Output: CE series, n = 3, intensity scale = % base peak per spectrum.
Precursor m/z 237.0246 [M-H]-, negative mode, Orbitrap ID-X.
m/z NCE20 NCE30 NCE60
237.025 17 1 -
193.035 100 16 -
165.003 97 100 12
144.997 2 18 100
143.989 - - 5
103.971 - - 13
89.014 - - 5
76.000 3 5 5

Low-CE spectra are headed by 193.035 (C7H8ClF2N2-); high-CE spectra are headed by 144.997 (C5H3ClFN2-).
Q: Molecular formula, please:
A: C8H9ClF2N2O2
Q: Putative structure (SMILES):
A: Cc1c(Cl)c(C(F)F)nn1C(C)C(=O)O
